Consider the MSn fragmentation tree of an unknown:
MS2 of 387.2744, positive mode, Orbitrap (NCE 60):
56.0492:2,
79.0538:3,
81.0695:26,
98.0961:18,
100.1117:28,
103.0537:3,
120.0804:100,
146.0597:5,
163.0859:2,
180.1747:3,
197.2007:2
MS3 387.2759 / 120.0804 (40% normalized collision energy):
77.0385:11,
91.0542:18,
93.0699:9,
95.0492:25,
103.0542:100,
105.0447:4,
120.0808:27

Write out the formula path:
C22H35N4O2+, minus C14H25N3O2 gives C8H10N+
{"adduct": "[M+H]+", "formula": "C22H34N4O2", "smiles": "CC1CCN(C2CCC(NC(=O)C(Cc3ccccc3)NC(N)=O)CC2)CC1"}
